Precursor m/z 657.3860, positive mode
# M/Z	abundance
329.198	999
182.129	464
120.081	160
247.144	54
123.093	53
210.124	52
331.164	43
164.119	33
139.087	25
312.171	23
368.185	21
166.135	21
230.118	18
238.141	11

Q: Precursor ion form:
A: [2M+H]+
Q: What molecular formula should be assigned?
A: C18H24N4O2
Q: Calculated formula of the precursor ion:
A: C36H49N8O4+
Q: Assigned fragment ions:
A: 329.198 C18H25N4O2+; 182.129 C9H16N3O+; 120.081 C8H10N+
Q: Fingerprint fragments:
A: 120.081 = phenylalanine immonium
Q: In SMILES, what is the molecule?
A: Cn1cc(C2(C)CN(C(=O)C(N)Cc3ccccc3)CCO2)cn1
Q: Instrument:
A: Bruker timsTOF Pro 2
Q: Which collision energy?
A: stepped 20/40/60 eV
Q: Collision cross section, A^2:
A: 248.1
